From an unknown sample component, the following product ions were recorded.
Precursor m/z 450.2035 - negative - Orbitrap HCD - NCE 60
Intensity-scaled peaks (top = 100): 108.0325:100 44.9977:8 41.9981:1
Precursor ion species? [M+HCOO]-. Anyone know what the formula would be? C24H27N3O3. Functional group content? urea; benzene ring; pyridine. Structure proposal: CC(C)(COCc1ccccc1)NC(=O)Nc1ccc(=O)n(Cc2ccccc2)c1.
